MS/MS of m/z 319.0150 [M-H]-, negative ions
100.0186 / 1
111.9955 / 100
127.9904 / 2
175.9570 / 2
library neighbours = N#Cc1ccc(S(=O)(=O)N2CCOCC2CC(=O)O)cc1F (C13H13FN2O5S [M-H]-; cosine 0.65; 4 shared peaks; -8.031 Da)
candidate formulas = C12H14ClFN2OS2 (+0.8 ppm), C15H5ClN6O (+2.9 ppm), C11H13ClN2O5S (-3.4 ppm); 101 CHNOPSFCl formulas within 10 ppm
formula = C11H13ClN2O5S
smiles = COC1CC(C(=O)O)N(S(=O)(=O)c2cncc(Cl)c2)C1
name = (2S,4R)-1-[(5-chloropyridin-3-yl)sulfonyl]-4-methoxypyrrolidine-2-carboxylic acid
instrument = Bruker timsTOF Pro 2
collision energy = 60 eV
ccs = 165.0
